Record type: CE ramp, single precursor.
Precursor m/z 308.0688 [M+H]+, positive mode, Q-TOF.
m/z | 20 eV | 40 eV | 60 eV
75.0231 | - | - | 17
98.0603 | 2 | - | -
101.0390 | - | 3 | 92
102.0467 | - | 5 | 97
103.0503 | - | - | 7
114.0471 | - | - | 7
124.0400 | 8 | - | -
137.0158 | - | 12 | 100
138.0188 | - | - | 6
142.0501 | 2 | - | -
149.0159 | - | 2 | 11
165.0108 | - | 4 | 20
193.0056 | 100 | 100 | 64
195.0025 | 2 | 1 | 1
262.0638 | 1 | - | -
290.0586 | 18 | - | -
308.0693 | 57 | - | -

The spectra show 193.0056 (C10H6ClO2+) as the strongest signal at low energy, with 137.0158 (C8H6Cl+) taking its place at high energy.
Question: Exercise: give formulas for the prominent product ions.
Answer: 290.0586 C15H13ClNO3+, 193.0056 C10H6ClO2+, 165.0108 C9H6ClO+, 149.0159 C9H6Cl+, 137.0158 C8H6Cl+, 102.0467 C8H6+, 101.0390 C8H5+
Question: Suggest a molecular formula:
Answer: C15H14ClNO4
Question: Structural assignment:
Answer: Cc1c(C(=O)N2CCC(C(=O)O)C2)oc2c(Cl)cccc12
Question: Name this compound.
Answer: 1-(7-chloro-3-methyl-1-benzofuran-2-carbonyl)pyrrolidine-3-carboxylic acid
